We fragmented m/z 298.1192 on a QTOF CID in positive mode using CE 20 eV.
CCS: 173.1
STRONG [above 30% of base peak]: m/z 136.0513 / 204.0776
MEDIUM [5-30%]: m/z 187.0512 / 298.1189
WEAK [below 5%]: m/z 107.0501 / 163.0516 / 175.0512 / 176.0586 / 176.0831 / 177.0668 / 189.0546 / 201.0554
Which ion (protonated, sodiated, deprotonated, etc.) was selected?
[M+H]+
What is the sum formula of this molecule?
C16H15N3O3
Candidate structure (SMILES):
Cn1cc(NC(=O)c2occc2COc2ccccc2)cn1
